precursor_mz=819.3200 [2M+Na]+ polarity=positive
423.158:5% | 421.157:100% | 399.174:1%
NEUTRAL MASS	398.1664
FORMULA	C22H26N2O3S
INSTRUMENT	Bruker timsTOF Pro 2
COLLISION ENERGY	20/40/60 eV combined
CCS	279.4
